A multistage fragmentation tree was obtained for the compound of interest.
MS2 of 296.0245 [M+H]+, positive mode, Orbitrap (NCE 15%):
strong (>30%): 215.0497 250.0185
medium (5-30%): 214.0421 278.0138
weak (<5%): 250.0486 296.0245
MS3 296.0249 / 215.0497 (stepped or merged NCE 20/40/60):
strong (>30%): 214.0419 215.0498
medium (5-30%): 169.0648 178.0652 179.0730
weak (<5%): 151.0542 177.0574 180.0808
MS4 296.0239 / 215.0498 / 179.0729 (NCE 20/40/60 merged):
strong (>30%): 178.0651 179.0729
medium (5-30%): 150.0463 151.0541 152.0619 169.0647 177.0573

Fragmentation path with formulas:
C14H12Cl2NO2+, minus CH2ClO2 gives C13H10ClN+, minus ClH gives C13H9N+
Assigned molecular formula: C14H11Cl2NO2. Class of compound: Halobenzenes. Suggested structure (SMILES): O=C(O)Cc1ccccc1Nc1c(Cl)cccc1Cl. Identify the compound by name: diclofenac.
